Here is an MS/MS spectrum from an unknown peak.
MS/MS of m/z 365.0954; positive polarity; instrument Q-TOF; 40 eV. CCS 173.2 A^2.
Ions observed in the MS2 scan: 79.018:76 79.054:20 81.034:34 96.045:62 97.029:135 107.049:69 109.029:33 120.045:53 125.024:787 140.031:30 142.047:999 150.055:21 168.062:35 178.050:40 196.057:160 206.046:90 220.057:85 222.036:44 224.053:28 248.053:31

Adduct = [M+H]+
Formula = C17H14F2N2O5
Smiles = O=C(O)c1ccc(CNC(=O)C2CC(=O)N(c3ccc(F)cc3F)C2)o1
